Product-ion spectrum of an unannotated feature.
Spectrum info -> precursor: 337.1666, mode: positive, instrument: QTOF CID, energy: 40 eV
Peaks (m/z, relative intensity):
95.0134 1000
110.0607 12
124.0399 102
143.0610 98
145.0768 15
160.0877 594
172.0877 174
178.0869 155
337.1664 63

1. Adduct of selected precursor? [M+H]+
2. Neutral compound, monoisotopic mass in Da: 336.1586
3. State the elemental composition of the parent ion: C19H21N4O2+
4. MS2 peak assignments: 172.0877 C10H10N3+, 160.0877 C9H10N3+, 95.0134 C5H3O2+
5. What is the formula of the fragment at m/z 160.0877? C9H10N3+
6. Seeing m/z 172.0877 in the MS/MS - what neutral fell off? C9H11NO2
7. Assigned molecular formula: C19H20N4O2
8. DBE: 12
9. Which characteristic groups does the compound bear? amide; benzene ring; piperidine; furan; pyrimidine
10. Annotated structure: Cc1ccc2ncnc(NC3CCN(C(=O)c4ccco4)CC3)c2c1
